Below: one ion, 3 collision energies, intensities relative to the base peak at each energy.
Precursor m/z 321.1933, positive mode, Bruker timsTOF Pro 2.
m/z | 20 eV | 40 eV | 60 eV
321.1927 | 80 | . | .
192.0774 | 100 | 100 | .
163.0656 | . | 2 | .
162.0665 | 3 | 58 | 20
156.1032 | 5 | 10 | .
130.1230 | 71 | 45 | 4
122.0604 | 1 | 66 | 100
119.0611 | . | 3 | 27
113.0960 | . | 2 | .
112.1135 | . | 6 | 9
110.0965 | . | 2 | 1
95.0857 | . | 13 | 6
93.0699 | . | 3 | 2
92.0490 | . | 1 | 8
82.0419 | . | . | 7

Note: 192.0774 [C9H10N3O2+] is the top peak at low CE, replaced by 122.0604 [C7H8NO+] once the energy is high.
Adduct	[M+H]+
Fragments	192.0774 C9H10N3O2+; 162.0665 C8H8N3O+; 130.1230 C7H16NO+; 122.0604 C7H8NO+; 119.0611 C7H7N2+; 95.0857 C7H11+
Formula	C16H24N4O3
Smiles	CC1CN(C(=O)NCc2ncc3c(n2)CCOC3)CC1(C)CO
